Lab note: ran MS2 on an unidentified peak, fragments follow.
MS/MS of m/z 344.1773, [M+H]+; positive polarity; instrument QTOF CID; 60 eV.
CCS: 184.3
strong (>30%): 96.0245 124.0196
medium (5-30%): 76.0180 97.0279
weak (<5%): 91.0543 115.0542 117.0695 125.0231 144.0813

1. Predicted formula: C19H22FN3O2
2. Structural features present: amide, tertiary amine, benzene ring, pyridine, morpholine, aryl fluoride
3. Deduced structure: CN(CC1OCCN(C)C1c1ccccc1)C(=O)c1cncc(F)c1
